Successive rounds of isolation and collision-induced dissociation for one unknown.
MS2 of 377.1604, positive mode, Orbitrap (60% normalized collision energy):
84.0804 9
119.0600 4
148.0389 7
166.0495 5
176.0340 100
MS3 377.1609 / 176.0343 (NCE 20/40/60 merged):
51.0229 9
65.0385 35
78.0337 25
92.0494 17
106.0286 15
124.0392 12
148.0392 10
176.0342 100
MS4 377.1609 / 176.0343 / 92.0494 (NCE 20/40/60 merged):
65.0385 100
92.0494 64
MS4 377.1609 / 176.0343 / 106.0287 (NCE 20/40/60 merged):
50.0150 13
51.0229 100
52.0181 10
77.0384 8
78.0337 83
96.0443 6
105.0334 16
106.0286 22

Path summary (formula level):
C21H21N4O3+, minus C12H15N3 gives C9H6NO3+, minus C3O3 gives C6H6N+
C21H21N4O3+, minus C12H15N3 gives C9H6NO3+, minus C3H2O2 gives C6H4NO+
Q: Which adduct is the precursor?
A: [M+H]+
Q: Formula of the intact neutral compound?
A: C21H20N4O3
Q: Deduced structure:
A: O=C1COc2ccc(C(=O)N3CCCCC3c3nc4ccccc4[nH]3)cc2N1
